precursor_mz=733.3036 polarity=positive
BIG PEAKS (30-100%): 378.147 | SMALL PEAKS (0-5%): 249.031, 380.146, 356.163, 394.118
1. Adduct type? [2M+Na]+
2. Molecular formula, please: C16H25N3O4S
3. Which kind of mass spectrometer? Bruker timsTOF Pro 2
4. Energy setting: 40 eV
5. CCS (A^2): 258.9
